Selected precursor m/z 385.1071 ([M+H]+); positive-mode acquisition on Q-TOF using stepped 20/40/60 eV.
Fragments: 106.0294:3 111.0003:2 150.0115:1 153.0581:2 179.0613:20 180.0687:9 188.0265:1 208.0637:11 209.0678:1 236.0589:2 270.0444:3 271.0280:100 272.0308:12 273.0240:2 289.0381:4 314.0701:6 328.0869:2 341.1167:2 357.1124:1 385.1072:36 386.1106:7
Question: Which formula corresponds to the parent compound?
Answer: C19H17ClN4O3
Question: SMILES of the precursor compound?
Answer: CN1CCN(C(=O)c2cc(-c3ccco3)n(-c3cccc(Cl)c3)n2)CC1=O
